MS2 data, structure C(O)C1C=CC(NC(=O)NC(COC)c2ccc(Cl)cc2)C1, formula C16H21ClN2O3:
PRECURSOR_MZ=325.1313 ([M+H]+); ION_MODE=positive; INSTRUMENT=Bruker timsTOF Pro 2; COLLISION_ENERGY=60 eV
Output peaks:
• 77.039;38
• 79.055;30
• 91.055;55
• 101.039;55
• 102.047;80
• 103.054;32
• 105.070;26
• 119.050;23
• 119.073;14
• 134.073;80
• 137.016;100
• 139.031;17
